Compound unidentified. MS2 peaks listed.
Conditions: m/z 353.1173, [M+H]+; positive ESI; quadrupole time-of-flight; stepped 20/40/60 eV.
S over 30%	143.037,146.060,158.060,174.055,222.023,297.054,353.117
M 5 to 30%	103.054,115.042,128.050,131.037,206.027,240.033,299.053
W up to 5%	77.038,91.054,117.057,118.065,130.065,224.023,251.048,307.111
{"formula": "C16H20N2O5S", "smiles": "CCC(C)N(CC(=O)O)S(=O)(=O)c1ccc(OC)c2cccnc12", "name": "2-[N-(butan-2-yl)-5-methoxyquinoline-8-sulfonamido]acetic acid"}
